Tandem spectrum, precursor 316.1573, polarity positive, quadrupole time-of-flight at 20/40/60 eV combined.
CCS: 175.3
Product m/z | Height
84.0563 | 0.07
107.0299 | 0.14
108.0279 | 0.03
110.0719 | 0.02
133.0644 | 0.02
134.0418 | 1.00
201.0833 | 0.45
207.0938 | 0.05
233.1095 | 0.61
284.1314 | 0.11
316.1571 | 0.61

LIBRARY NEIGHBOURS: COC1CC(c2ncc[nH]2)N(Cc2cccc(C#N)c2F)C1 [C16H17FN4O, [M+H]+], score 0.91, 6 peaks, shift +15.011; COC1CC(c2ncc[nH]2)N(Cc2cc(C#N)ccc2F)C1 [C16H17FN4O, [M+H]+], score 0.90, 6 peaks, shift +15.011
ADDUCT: [M+H]+
NEUTRAL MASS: 315.1495
CANDIDATE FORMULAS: C15H25NO4S (-1.3 ppm), C16H18FN5O (+1.5 ppm), C8H25N7O2S2 (-3.5 ppm), C8H22FN7O3S (+3.6 ppm), C10H20F3N5O3 (-5.7 ppm); 33 CHNOPSFCl formulas within 10 ppm
FORMULA: C16H18FN5O
PRECURSOR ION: C16H19FN5O+
FRAGMENTS: 284.1314 C15H15FN5+, 233.1095 C13H14FN2O+, 201.0833 C12H10FN2+, 134.0418 C8H5FN+, 107.0299 C7H4F+
SMILES: COC1CC(c2nc(C)n[nH]2)N(Cc2ccc(C#N)c(F)c2)C1
